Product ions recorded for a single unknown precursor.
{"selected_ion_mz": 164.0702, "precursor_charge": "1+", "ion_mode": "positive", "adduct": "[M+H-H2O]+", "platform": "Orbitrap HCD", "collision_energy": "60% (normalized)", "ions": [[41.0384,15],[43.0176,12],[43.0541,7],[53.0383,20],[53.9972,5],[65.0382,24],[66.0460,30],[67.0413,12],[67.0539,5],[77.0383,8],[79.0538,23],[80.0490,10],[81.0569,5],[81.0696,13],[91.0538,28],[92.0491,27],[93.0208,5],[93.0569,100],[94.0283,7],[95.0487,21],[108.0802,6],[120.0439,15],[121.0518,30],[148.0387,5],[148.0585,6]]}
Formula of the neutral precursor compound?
C9H11NO3
What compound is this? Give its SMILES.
CC(C)c1ccc(C(=O)O)c(=O)[nH]1
